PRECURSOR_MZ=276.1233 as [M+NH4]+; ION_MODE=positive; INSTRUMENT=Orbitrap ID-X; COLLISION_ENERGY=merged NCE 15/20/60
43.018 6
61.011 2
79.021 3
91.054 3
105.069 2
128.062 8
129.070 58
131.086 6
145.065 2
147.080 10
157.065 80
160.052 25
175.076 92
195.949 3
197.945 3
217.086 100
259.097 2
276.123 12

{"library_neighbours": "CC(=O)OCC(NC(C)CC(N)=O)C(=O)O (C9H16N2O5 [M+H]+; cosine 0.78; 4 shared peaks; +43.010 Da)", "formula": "C15H14O4", "class": "Benzenoids > Naphthalenes", "smiles": "CC(=O)Oc1cc(C)c(OC(C)=O)c2ccccc12", "name": "Acetomenaphthone"}
